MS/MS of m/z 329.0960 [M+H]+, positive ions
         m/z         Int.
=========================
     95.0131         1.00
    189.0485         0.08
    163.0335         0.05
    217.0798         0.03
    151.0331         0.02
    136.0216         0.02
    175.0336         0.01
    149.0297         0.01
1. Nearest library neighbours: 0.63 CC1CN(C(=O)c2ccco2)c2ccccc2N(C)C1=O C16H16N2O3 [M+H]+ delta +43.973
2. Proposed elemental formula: C17H16N2O3S
3. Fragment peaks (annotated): 189.0485 C10H9N2S+; 163.0335 C8H7N2S+; 95.0131 C5H3O2+
4. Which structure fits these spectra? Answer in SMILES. O=C(c1ccoc1)N(CC1CCCO1)c1nc2ccccc2s1
5. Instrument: Bruker timsTOF Pro 2
6. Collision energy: 40 eV
7. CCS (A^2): 169.7
